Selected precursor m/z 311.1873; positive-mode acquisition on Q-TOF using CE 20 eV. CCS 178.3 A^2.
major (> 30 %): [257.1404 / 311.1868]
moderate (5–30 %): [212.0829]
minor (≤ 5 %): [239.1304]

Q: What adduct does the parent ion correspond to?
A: [M+H]+
Q: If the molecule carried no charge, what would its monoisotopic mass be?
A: 310.1794
Q: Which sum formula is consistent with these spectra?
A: C18H22N4O
Q: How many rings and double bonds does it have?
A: 10
Q: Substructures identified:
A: amide; benzene ring
Q: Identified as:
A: 5-cyclopropyl-N-(cyclopropylmethyl)-N-ethyl-1-phenyl-1H-1,2,4-triazole-3-carboxamide
Q: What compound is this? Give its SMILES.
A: CCN(CC1CC1)C(=O)c1nc(C2CC2)n(-c2ccccc2)n1
